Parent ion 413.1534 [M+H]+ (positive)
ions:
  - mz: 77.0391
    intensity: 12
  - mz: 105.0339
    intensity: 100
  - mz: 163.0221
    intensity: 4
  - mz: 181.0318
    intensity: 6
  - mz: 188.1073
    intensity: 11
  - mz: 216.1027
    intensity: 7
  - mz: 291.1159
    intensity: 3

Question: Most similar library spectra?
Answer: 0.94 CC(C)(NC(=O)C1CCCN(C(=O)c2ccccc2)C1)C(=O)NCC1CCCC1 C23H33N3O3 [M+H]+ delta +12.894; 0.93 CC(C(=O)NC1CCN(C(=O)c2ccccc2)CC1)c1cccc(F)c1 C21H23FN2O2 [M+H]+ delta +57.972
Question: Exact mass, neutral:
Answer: 412.1457
Question: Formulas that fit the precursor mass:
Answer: C22H24N2O4S (+1.1 ppm), C23H25FN2S2 (+4.4 ppm), C15H26F6N2S2 (+4.8 ppm), C12H27F3N4O4S2 (+8.6 ppm); 174 CHNOPSFCl formulas within 10 ppm
Question: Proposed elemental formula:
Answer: C22H24N2O4S
Question: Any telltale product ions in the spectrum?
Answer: 105.0339 = benzoyl; 77.0391 = phenyl
Question: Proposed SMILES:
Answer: O=C(NCc1ccc2c(c1)CCS2(=O)=O)C1CCCN(C(=O)c2ccccc2)C1
Question: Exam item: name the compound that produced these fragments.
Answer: 1-benzoyl-N-[(1,1-dioxo-2,3-dihydro-1lambda6-benzothiophen-5-yl)methyl]piperidine-3-carboxamide
Question: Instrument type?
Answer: Bruker timsTOF Pro 2
Question: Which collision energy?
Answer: 40 eV
Question: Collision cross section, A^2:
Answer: 185.0
